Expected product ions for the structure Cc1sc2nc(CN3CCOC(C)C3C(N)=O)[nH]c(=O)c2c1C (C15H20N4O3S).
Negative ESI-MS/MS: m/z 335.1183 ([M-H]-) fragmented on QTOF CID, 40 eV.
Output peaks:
+ [below 5%] | 152.017 204.023 205.043 218.038 232.054 245.063 246.070 262.065 262.102
++ [5-30%] | 151.011 178.021 192.036
+++ [above 30% of base peak] | 193.045 220.055
Ion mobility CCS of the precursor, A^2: 180.3
